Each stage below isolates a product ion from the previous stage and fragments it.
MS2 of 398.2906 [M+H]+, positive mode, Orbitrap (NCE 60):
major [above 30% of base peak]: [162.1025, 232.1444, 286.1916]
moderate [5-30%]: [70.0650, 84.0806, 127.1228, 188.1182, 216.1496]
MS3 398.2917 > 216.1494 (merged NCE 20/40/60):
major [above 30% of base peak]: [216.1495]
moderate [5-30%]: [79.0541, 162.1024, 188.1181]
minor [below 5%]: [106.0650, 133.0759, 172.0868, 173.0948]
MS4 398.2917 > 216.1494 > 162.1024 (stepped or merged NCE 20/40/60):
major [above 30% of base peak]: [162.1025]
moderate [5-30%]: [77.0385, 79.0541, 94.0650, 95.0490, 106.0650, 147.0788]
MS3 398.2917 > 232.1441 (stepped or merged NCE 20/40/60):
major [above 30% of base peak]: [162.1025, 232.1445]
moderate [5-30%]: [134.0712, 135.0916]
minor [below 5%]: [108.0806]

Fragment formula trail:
C23H36N5O+ -(C10H18N2O)-> C13H18N3+ -(C4H6)-> C9H12N3+
C23H36N5O+ -(C10H18N2)-> C13H18N3O+
What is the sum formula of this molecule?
C23H35N5O
What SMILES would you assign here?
CCN1CCN(CC#CCOC2CCN(c3ncnc4c3CCCC4)CC2)CC1
Give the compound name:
4-(4-{[4-(4-ethylpiperazin-1-yl)but-2-yn-1-yl]oxy}piperidin-1-yl)-5,6,7,8-tetrahydroquinazoline
